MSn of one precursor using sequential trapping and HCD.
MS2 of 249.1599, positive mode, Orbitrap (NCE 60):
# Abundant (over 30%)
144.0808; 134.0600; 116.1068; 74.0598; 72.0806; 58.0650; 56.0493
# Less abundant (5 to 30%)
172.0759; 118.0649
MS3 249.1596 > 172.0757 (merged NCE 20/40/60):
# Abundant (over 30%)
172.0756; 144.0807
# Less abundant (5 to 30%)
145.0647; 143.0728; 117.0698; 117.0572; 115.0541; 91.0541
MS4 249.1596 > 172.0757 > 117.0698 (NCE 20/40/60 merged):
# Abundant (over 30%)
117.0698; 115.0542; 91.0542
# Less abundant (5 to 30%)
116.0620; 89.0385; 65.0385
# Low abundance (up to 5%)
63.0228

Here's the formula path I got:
C14H21N2O2+ -(C3H11NO)-> C11H10NO+ -(C2HNO)-> C9H9+
{"adduct": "[M+H]+", "formula": "C14H20N2O2", "class": "Indoles", "smiles": "CC(C)NCC(O)COc1cccc2[nH]ccc12", "name": "pindolol"}
